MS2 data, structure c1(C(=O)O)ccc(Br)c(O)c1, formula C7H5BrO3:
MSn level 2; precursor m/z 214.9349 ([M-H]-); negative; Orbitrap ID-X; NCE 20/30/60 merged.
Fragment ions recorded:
STRONG (over 30%) | 78.919, 214.934
MEDIUM (5 to 30%) | 91.019, 170.945
WEAK (up to 5%) | 65.003
